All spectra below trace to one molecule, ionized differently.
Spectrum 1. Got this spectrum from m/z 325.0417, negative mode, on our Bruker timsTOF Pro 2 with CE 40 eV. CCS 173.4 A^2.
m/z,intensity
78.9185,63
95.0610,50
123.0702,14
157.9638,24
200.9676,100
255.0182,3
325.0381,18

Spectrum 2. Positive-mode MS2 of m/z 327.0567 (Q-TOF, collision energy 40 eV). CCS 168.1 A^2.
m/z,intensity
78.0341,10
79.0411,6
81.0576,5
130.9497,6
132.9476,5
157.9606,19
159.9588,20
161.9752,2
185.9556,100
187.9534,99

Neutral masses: 326.0490 from 325.0417 as [M-H]-, 326.0494 from 327.0567 as [M+H]+.
Formula: C11H15BrN6O
Fragments: from the [M+H]+ precursor, 185.9556 C6H5BrNO+, 157.9606 C5H5BrN+, 81.0576 C5H7N+, 79.0411 C5H5N+, 78.0341 C5H4N+
Smiles: CCCC(NC(=O)c1cc(Br)cn1C)c1nnn[nH]1
Name: 4-bromo-1-methyl-N-[1-(1H-1,2,3,4-tetrazol-5-yl)butyl]-1H-pyrrole-2-carboxamide
